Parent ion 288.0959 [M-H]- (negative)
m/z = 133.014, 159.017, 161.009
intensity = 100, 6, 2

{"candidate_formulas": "C15H13F2N3O (+1.8 ppm), C12H14F3N3O2 (-2.2 ppm), C9H16ClN7O2 (-7.7 ppm); 32 CHNOPSFCl formulas within 10 ppm", "formula": "C12H14F3N3O2", "fragments": "159.017 C6H2F3N2-, 133.014 C5H2F3N-", "smiles": "CC1(C)C(=O)NCCN1C(=O)c1c[nH]c(C(F)(F)F)c1", "instrument": "Bruker timsTOF Pro 2", "collision_energy": "60 eV", "ccs": "161.7"}
